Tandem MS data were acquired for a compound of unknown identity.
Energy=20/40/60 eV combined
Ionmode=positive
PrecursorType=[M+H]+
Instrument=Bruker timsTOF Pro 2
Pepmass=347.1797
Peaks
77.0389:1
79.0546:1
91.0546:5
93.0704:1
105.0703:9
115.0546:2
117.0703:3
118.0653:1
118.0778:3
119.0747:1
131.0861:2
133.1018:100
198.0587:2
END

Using [M+H]+, the arithmetic 347.1797 - 1.0073 gives 346.1724 Da for M.
Of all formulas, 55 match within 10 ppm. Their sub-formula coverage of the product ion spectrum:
C14H21F3N6O -1.4 ppm, 100%
C17H20F2N6 +1.9 ppm, 100%
C19H26N2O2S +2.7 ppm, 100%
C10H23N10O2P -5.4 ppm, 100%
Candidates C19H26N2O2S and C17H20F2N6 explain the spectrum equally; C19H26N2O2S is correct (+2.7 ppm, RDBE 8).
Which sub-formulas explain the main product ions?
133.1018 C10H13+, loss of C9H14N2O2S
105.0703 C8H9+, loss of C11H18N2O2S
91.0546 C7H7+, loss of C12H20N2O2S; benzyl/tropylium
Structural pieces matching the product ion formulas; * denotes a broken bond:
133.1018 *Cc1cc(C)c(C)cc1C
Note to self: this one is Cc1cc(C)c(CNC(C)c2cccc(NS(C)(=O)=O)c2)cc1C, C19H26N2O2S.
